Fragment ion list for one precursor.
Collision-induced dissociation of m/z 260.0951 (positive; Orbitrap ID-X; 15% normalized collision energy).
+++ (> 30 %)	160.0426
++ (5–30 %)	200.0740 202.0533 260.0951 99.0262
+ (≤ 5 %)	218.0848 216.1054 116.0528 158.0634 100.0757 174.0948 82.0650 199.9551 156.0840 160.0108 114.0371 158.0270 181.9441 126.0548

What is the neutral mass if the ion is [M+H]+? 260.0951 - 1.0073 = 259.0878 Da.
With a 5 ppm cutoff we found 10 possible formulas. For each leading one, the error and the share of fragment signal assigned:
C11H17NO4S 0.0 ppm, 98%
C9H11F2N5O2 -1.0 ppm, 88%
C6H18ClN5O2S +3.3 ppm, 15%
C12H10FN5O +3.4 ppm, 17%
C11H17NO4S explains m/z 99.0262 as C5H7S+, a fragment for which C9H11F2N5O2 has no subformula.
Since C11H17NO4S explains more fragment intensity than any rival, it was chosen (0.0 ppm, RDBE 4).
With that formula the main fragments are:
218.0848 C9H16NO3S+, loss of C2H2O
216.1054 C10H18NO2S+, loss of carbon dioxide (CO2)
202.0533 C8H12NO3S+, loss of C3H6O
200.0740 C9H14NO2S+, loss of C2H4O2
160.0426 C6H10NO2S+, loss of C5H8O2
116.0528 C5H10NS+, loss of C6H8O4
99.0262 C5H7S+, loss of C6H11NO4
Confirmed: C=CCOC(=O)N1CC(SC(C)=O)CC1CO (C11H17NO4S).
